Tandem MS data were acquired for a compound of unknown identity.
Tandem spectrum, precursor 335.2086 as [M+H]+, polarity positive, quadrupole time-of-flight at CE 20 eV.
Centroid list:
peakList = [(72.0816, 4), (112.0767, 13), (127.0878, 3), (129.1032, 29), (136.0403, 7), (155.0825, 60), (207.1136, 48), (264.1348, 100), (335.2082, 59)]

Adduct [M+H]+ -> M = 335.2086 - 1.0073 = 334.2013 Da
For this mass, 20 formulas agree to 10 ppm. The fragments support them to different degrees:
C17H26N4O3 +2.5 ppm, 100%
C12H27ClN8O +5.1 ppm, 100%
C11H27N8O2P +5.6 ppm, 97%
C10H23FN10O2 +7.1 ppm, 97%
Coverage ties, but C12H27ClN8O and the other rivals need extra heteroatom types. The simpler C17H26N4O3 is right (+2.5 ppm; RDBE 7).
Interpreting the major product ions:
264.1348 C13H18N3O3+, loss of pyrrolidine (C4H9N)
207.1136 C11H15N2O2+, loss of C6H12N2O
155.0825 C7H11N2O2+, loss of C10H16N2O
129.1032 C6H13N2O+, loss of C11H14N2O2
112.0767 C6H10NO+, loss of C11H17N3O2
These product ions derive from NC(=O)C1CCN(C(=O)NCC(c2ccco2)N2CCCC2)CC1, molecular formula C17H26N4O3.
